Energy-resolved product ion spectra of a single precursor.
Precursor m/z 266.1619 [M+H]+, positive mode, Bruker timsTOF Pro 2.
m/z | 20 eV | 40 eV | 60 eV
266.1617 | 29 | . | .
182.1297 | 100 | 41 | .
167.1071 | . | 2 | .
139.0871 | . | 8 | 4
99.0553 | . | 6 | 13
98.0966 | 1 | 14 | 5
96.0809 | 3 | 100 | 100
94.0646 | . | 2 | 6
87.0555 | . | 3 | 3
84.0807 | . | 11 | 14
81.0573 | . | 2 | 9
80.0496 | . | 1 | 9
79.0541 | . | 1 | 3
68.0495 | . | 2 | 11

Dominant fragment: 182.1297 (C9H16N3O+) at low energy, 96.0809 (C6H10N+) at high energy.
FRAGMENTS: 182.1297 C9H16N3O+, 99.0553 C4H7N2O+, 98.0966 C6H12N+, 96.0809 C6H10N+, 84.0807 C5H10N+, 68.0495 C4H6N+
FORMULA: C12H19N5O2
SMILES: c1(CN2CCCC(N3CCNC3=O)C2)nc(C)no1
